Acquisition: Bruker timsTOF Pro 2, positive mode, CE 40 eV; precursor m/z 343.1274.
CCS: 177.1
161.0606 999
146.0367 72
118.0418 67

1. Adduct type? [M+H]+
2. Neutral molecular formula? C16H17F3N2O3
3. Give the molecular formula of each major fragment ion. 146.0367 C9H6O2+; 118.0418 C8H6O+
4. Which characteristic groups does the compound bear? amide, methoxy, tertiary amine, benzene ring, pyrrolidine, furan, trifluoromethyl
5. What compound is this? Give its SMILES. COc1ccc2oc(CN3CC(C(N)=O)C(C(F)(F)F)C3)cc2c1
